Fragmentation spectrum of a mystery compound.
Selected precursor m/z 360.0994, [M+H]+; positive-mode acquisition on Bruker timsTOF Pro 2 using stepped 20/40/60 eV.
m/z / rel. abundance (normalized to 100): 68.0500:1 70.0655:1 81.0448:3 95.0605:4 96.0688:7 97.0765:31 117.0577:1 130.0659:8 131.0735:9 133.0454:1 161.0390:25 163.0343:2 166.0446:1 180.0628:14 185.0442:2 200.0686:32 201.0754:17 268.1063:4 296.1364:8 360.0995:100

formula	C15H16F3N3O2S
smiles	Cc1cnn(C)c1S(=O)(=O)N1CCCc2c1cccc2C(F)(F)F
name	1-[(1,4-dimethyl-1H-pyrazol-5-yl)sulfonyl]-5-(trifluoromethyl)-1,2,3,4-tetrahydroquinoline
